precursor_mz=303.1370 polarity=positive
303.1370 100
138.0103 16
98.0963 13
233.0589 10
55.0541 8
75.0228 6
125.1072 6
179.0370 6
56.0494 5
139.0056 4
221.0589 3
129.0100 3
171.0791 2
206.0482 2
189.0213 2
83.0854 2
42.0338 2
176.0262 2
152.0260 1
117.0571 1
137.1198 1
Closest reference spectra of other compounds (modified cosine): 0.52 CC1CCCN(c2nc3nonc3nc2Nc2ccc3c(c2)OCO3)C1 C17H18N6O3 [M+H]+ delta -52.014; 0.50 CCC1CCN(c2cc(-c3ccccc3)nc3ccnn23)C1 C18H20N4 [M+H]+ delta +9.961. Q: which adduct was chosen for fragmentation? [M+H]+. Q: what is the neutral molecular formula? C16H19ClN4. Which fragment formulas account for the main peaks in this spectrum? 233.0589 C11H10ClN4+, 221.0589 C10H10ClN4+, 98.0963 C6H12N+, 75.0228 C6H3+, 56.0494 C3H6N+, 55.0541 C4H7+. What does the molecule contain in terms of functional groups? benzene ring; piperidine; aryl chloride. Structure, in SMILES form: Cc1nnc(-c2cccc(Cl)c2)nc1N1CCC(C)CC1. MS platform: Orbitrap ID-X, MSn scans merged into one pseudo-MS2. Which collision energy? merged NCE 20/40/60.
